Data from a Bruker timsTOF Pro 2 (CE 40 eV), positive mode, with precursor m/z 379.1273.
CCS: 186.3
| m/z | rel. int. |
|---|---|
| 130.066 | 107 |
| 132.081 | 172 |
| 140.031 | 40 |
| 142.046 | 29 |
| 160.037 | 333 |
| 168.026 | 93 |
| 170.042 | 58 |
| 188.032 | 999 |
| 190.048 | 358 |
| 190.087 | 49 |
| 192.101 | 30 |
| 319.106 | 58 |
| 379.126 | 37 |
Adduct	[M+H]+
Formula	C19H17F3N2O3
Smiles	COC(=O)C1c2ccccc2CCN1C(=O)c1ccc(C(F)(F)F)nc1C
